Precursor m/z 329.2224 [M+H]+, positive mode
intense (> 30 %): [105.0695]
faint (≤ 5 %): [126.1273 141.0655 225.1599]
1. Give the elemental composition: C20H28N2O2
2. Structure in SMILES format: Cc1ccc(CN2CC(C(=O)NC3CCCCCC3)CC2=O)cc1
3. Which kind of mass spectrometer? Orbitrap ID-X
4. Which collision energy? 30% (normalized)
